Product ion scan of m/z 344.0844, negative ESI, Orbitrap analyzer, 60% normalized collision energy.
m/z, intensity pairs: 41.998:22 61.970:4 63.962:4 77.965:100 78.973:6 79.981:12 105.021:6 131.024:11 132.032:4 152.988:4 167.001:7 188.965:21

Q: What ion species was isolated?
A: [M-H]-
Q: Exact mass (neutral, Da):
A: 345.0914
Q: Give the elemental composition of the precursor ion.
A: C14H19ClN3O3S-
Q: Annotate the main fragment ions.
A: 79.981 H2NO2S-, 77.965 NO2S-, 41.998 CNO-
Q: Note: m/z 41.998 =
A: CNO-
Q: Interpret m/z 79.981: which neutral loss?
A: C14H17ClN2O
Q: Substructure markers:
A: 41.998 = cyanate
Q: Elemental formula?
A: C14H20ClN3O3S
Q: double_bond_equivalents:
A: 6
Q: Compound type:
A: Benzenesulfonamides
Q: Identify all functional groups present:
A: amide, sulfonamide, benzene ring, piperidine, aryl chloride
Q: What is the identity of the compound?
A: clopamide
Q: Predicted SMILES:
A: CC1CCCC(C)N1NC(=O)c1ccc(Cl)c(S(N)(=O)=O)c1
